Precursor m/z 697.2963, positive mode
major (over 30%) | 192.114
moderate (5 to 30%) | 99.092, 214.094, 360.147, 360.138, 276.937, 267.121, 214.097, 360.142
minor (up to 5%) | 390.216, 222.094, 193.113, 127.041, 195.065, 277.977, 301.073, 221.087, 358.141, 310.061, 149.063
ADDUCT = [2M+Na]+
FORMULA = C18H19N5O2
FRAGMENTS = 267.121 C13H16N4NaO+; 192.114 C10H14N3O+; 99.092 C5H11N2+
NAME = 1-[(3-phenyl-1,2,4-oxadiazol-5-yl)methyl]-4-(1H-pyrrole-2-carbonyl)piperazine
SMILES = O=C(c1ccc[nH]1)N1CCN(Cc2nc(-c3ccccc3)no2)CC1
INSTRUMENT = Bruker timsTOF Pro 2
COLLISION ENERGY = 60 eV
CCS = 245.4
